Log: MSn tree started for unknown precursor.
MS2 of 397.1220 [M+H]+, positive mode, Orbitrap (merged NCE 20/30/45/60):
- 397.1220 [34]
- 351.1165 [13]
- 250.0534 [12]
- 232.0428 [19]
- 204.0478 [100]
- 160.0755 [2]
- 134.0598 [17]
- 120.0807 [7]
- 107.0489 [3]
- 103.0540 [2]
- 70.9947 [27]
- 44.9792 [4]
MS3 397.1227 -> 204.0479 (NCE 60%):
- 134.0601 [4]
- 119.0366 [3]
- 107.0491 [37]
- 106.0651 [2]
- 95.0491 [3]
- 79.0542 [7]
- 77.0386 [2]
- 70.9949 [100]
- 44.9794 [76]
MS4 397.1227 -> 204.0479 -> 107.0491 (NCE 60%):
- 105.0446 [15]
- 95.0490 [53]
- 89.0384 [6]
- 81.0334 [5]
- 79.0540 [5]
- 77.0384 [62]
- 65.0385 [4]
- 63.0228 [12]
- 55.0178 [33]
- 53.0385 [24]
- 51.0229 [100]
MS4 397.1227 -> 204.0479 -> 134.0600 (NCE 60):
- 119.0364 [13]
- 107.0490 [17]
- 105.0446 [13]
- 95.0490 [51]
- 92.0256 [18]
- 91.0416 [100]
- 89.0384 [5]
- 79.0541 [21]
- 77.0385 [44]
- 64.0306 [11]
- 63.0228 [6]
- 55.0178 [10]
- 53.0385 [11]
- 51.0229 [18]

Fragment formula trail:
C21H21N2O4S+ -(C10H11NO3)-> C11H10NOS+ -(C4H3NS)-> C7H7O+
C21H21N2O4S+ -(C10H11NO3)-> C11H10NOS+ -(C3H2S)-> C8H8NO+
Molecular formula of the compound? C21H20N2O4S
Identify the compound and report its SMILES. COc1ccccc1-c1nc(CC(=O)NC(Cc2ccccc2)C(=O)O)cs1
